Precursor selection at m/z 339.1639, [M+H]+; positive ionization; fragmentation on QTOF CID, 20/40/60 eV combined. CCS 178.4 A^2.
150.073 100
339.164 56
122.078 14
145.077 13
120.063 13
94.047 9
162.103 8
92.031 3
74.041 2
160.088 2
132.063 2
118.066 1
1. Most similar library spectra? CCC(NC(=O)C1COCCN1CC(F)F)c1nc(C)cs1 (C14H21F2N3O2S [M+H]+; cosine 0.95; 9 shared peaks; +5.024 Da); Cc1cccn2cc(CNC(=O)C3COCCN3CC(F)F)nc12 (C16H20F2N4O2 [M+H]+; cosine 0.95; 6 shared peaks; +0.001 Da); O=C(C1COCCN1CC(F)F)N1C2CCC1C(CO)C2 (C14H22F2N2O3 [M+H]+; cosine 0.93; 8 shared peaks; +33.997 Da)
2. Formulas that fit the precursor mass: C14H26O9 (-3.1 ppm), C16H20F2N4O2 (+3.5 ppm), C18H27ClN2S (-5.1 ppm), C11H18F4N8 (-7.2 ppm); 43 CHNOPSFCl formulas within 10 ppm
3. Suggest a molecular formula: C16H20F2N4O2
4. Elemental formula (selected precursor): C16H21F2N4O2+
5. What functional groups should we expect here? amide, tertiary amine, benzene ring, morpholine, imidazole
6. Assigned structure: c1(CNC(=O)C2COCCN2CC(F)F)nc2cc(C)ccc2[nH]1
7. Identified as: 4-(2,2-difluoroethyl)-N-[(5-methyl-1H-1,3-benzodiazol-2-yl)methyl]morpholine-3-carboxamide
